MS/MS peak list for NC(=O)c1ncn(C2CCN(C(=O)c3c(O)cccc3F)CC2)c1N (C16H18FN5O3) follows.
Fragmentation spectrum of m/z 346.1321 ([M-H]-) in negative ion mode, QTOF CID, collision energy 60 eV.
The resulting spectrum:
Dominant (above 30% of base peak): 108.021 [C4H2N3O-], 111.026 [C6H4FO-], 125.047
Intermediate (5-30%): 82.041 [C3H4N3-], 91.019 [C6H3O-], 107.013, 107.036 [C4H3N4-]
Minor (below 5%): 80.026 [C3H2N3-]
